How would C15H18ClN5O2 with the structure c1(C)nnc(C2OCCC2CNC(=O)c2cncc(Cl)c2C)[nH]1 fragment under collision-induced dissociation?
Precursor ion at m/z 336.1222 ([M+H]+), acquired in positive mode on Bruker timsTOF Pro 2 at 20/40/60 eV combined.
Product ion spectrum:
S, over 30%: 336.1225, 154.0985, 136.0879, 166.0983, 154.0062, 126.0114
M, 5 to 30%: 148.0875, 99.0002, 90.0343, 95.0609
